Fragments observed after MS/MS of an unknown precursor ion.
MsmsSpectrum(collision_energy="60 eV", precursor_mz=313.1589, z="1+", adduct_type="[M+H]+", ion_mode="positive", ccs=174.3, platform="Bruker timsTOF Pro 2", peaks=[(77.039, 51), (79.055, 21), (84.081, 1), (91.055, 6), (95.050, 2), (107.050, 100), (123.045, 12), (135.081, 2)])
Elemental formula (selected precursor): C15H25N2O3S+. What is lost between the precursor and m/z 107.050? C8H18N2O2S. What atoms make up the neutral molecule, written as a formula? C15H24N2O3S. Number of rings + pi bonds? 5. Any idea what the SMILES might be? c1(OCC)ccc(S(=O)(=O)N2CCCC(NC)C2)c(C)c1.
